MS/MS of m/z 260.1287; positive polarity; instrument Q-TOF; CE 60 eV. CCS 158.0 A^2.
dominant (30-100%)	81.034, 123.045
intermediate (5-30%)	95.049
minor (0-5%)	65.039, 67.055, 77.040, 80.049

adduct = [M+H]+
formula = C15H17NO3
smiles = CCOc1ccccc1NC(=O)c1cc(C)oc1C
